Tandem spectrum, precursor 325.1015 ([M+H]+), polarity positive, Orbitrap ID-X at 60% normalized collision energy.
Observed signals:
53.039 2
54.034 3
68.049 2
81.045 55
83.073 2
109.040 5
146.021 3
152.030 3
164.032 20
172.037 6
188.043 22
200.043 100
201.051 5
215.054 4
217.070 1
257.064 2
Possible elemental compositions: C13H11F3N6O (-1.3 ppm), C7H19ClF2N6O2S (-1.4 ppm), C10H18ClFN6OS (+2.1 ppm), C10H20F3O6P (-2.3 ppm), C10H12F4N6O2 (-4.8 ppm); 40 CHNOPSFCl formulas within 5 ppm
Which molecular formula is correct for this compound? C13H11F3N6O
Formula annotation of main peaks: 215.054 C8H6F3N4+, 200.043 C8H5F3N3+, 188.043 C7H5F3N3+, 109.040 C5H5N2O+, 81.045 C4H5N2+
Substructure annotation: amide, pyridine, imidazole, trifluoromethyl
Output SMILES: O=C(Cn1ccnc1)NCc1nnc2cc(C(F)(F)F)ccn12
